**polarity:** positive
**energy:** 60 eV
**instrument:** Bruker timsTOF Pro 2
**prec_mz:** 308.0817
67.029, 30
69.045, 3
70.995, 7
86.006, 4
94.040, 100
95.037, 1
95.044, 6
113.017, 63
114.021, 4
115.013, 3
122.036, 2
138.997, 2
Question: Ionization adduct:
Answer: [M+H]+
Question: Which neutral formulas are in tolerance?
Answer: C12H13N5O3S (+1.7 ppm), C10H20Cl2FNO4 (-3.0 ppm), C15H15FNO3P (-9.6 ppm); 59 CHNOPSFCl formulas within 10 ppm
Question: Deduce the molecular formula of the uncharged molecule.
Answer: C12H13N5O3S
Question: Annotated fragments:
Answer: 113.017 C4H5N2S+; 94.040 C4H4N3+; 86.006 C3H4NS+
Question: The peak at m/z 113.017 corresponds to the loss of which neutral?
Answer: C8H9N3O3
Question: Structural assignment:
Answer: CCOC(=O)Cc1csc(NC(=O)c2nccnc2N)n1
